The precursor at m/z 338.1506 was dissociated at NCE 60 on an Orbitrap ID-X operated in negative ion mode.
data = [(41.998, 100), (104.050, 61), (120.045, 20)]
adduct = [M-H]-
formula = C19H21N3O3
fragments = 120.045 C7H6NO-; 104.050 C7H6N-; 41.998 CNO-
rdbe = 11
groups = amide; benzene ring; pyridine
smiles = c1cccc(C(=O)NC(Cc2cccnc2)C(=O)NC2CCOC2)c1
